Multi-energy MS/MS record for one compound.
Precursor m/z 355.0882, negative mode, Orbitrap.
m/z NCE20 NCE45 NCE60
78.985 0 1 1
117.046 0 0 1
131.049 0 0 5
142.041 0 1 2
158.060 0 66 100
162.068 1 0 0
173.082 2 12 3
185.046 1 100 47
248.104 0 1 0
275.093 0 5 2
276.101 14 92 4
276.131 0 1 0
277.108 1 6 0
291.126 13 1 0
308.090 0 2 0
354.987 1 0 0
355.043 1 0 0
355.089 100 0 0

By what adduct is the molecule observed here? [M-H]-. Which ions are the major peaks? 276.101 C16H12N4O-; 185.046 C9H5N4O-. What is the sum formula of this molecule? C17H16N4O3S. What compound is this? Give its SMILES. CS(=O)(=O)Cc1ccc(C(=O)Nc2cccc(-c3ncn[nH]3)c2)cc1.
